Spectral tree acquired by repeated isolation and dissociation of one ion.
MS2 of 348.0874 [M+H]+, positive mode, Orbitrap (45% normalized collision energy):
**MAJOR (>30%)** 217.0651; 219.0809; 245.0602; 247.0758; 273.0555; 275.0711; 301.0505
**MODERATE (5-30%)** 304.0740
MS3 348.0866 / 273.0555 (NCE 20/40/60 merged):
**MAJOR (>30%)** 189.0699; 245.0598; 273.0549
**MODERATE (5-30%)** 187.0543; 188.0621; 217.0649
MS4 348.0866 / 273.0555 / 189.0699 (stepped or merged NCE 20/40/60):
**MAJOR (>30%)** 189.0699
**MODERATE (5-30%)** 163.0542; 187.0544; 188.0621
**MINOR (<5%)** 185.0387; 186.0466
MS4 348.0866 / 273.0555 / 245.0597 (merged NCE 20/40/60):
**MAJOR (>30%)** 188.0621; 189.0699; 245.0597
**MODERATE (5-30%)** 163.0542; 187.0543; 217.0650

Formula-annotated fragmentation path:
C20H14NO5+, minus C2H5NO2 gives C18H9O3+, minus CO gives C17H9O2+
Elemental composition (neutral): C20H13NO5
Structure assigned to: Helioxanthin derivative 5-4-2
Canonical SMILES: O=C1NCc2c1cc1ccc3c(c1c2-c1ccc2c(c1)OCO2)OCO3
